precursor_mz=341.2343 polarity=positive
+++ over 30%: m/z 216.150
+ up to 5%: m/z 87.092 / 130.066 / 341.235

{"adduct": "[M+H]+", "candidate_formulas": "C20H28N4O (+2.1 ppm), C12H32N6O3S (+4.0 ppm), C19H32O5 (+6.0 ppm); 20 CHNOPSFCl formulas within 10 ppm", "formula": "C20H28N4O", "fragments": "216.150 C13H18N3+; 87.092 C4H11N2+", "groups": "tertiary amine; nitrile; urea; benzene ring; piperazine", "smiles": "CC(c1cccc(C#N)c1)N1CCN(C(=O)NC2CCCCC2)CC1", "instrument": "Bruker timsTOF Pro 2", "collision_energy": "20 eV", "ccs": "188.1"}
